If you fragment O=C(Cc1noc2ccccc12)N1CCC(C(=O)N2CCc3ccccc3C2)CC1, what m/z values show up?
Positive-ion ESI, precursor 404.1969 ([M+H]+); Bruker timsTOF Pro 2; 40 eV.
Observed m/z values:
high (30-100%)	112.0763 [C6H10NO+] 134.0971 [C9H12N+] 160.0400 [C9H6NO2+]
mid (5-30%)	84.0808 [C5H10N+] 132.0452 [C8H6NO+] 189.0663 [C10H9N2O2+] 243.1125 [C14H15N2O2+] 245.1650 [C15H21N2O+]
CCS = 200.0
